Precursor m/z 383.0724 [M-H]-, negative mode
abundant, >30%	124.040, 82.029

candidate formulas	C18H21ClO5S (-0.4 ppm), C16H17FN2O6S (+1.4 ppm), C17H8N10O2 (-9.1 ppm), C12H19F2N4O4PS (-9.4 ppm); 191 CHNOPSFCl formulas within 10 ppm
formula	C16H17FN2O6S
fragments	124.040 C6H6NO2-, 82.029 C4H4NO-
smiles	O=C(O)C1CS(=O)(=O)CCN1C(=O)C1CC(=O)N(c2ccccc2F)C1
instrument	Bruker timsTOF Pro 2
collision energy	40 eV
ccs	187.7
